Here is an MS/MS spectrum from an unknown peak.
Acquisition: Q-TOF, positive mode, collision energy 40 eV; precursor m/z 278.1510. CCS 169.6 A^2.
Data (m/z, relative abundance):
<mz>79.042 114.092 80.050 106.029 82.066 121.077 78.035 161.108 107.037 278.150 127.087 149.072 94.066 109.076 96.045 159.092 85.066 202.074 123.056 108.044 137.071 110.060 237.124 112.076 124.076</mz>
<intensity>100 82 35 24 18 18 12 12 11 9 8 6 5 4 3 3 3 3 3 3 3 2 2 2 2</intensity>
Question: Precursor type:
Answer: [M+H]+
Question: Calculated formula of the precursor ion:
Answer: C14H20N3O3+
Question: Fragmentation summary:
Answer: 161.108 C10H13N2+; 121.077 C7H9N2+; 114.092 C6H12NO+; 106.029 C6H4NO+; 82.066 C5H8N+; 80.050 C5H6N+; 79.042 C5H5N+; 78.035 C5H4N+
Question: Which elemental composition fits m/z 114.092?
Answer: C6H12NO+
Question: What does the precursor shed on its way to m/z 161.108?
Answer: C4H7NO3
Question: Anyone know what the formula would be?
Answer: C14H19N3O3
Question: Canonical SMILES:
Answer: CNC(=O)C1(COC)CCCN1C(=O)c1ccncc1
